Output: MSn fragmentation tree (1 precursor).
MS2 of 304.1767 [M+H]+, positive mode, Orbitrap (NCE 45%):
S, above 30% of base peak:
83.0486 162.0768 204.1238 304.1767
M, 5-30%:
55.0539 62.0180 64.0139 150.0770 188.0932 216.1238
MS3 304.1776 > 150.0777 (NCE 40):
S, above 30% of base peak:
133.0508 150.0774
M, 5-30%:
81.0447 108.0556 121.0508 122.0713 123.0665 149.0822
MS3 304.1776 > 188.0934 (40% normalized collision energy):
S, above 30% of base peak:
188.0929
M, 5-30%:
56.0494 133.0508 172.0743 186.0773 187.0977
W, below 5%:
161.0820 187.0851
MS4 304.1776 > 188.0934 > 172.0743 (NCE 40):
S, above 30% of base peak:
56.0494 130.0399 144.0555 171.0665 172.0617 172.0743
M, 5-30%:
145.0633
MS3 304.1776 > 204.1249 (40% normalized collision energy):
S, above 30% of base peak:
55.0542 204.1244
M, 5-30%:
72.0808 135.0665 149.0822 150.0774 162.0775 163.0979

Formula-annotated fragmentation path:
C15H22N5O2+ -(C9H14O2)-> C6H8N5+
C15H22N5O2+ -(C6H12O2)-> C9H10N5+ -(H2N)-> C9H8N4+
C15H22N5O2+ -(C5H8O2)-> C10H14N5+
Q: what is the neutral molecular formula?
C15H21N5O2
Report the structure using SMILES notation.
Cn1ncc2c(N3CC(C)(C)OC4(CCOC4)C3)ncnc21
